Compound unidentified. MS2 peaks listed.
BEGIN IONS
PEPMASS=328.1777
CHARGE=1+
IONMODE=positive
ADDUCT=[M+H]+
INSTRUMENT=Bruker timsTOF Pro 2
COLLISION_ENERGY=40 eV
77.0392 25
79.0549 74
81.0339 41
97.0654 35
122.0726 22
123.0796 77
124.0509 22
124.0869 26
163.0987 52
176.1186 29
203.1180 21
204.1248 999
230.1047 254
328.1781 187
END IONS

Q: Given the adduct [M+H]+, what is the neutral mass? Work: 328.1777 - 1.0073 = 327.1704 Da.
Accurate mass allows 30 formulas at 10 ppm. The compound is C17H21N5O2 (+2.7 ppm, 10 rings plus double bonds).
Fragment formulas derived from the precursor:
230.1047 C11H12N5O+, loss of C6H10O
204.1248 C10H14N5+, loss of C7H8O2
97.0654 C6H9O+, loss of C11H13N5O
81.0339 C5H5O+, loss of C12H17N5O
79.0549 C6H7+, loss of C11H15N5O2
Substructure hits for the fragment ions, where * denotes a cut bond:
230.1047 *C(=O)Nc1cc(C)nn1-c1cc(C)nc(C)n1
204.1248 *Nc1cc(C)nn1-c1cc(C)nc(C)n1
97.0654 *C1CC2CCC1O2
81.0339 *CC1CCC(*)O1
Verdict: N-[1-(2,6-dimethylpyrimidin-4-yl)-3-methyl-1H-pyrazol-5-yl]-7-oxabicyclo[2.2.1]heptane-2-carboxamide, formula C17H21N5O2, SMILES Cc1cc(-n2nc(C)cc2NC(=O)C2CC3CCC2O3)nc(C)n1.
